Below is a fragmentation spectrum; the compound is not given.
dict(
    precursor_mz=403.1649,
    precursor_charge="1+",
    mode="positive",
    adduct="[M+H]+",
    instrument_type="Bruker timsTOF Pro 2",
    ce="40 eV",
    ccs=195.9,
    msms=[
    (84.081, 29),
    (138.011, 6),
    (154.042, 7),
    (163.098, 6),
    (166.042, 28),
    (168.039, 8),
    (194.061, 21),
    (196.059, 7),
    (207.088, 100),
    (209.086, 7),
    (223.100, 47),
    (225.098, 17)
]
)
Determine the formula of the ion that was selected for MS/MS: C19H24ClN6O2+
m/z 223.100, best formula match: C12H16ClN2+
Formula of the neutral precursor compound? C19H23ClN6O2
Rings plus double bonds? 11
Deduced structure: C(CN1CCN(c2ccccc2Cl)CC1)n1cnc2c1c(=O)n(C)c(=O)n2C
